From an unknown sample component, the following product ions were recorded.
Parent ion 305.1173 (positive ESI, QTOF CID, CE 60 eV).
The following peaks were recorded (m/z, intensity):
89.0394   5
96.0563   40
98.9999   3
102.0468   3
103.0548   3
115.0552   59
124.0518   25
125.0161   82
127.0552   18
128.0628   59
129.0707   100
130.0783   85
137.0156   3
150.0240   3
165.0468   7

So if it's [M+H]+, the molecule itself is 305.1173 - 1.0073 = 304.1100 Da.
10 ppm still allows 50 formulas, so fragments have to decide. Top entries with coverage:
C11H18FN4O3P -0.1 ppm, 100%
C15H17ClN4O +3.1 ppm, 100%
C14H17N4O2P +3.7 ppm, 100%
While C15H17ClN4O and C14H17N4O2P explain an equal share of the peaks, the assignment goes to C15H17ClN4O (+3.1 ppm, RDBE 9).
Fragment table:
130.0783 C10H10+, loss of C5H8ClN4O
129.0707 C10H9+, loss of C5H9ClN4O
128.0628 C10H8+, loss of C5H10ClN4O
125.0161 C7H6Cl+, loss of C8H12N4O; chlorobenzyl
115.0552 C9H7+, loss of C6H11ClN4O
Substructures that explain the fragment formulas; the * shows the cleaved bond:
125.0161 *C(*)c1ccccc1Cl
Result: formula C15H17ClN4O, SMILES Cc1n[nH]c(CC(=O)N2CCCC2c2ccccc2Cl)n1
